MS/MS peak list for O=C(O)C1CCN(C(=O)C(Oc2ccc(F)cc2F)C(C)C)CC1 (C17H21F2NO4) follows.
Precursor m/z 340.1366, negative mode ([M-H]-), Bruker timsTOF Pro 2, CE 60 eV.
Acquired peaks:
+++ (above 30% of base peak): 89.004 [C6HO-]	129.016 [C6H3F2O-]
++ (5-30%): 93.015 [C6H2F-]	109.010 [C6H2FO-]
+ (below 5%): 125.028	126.055 [C6H8NO2-]	128.008 [C6H2F2O-]	136.020
CCS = 181.4
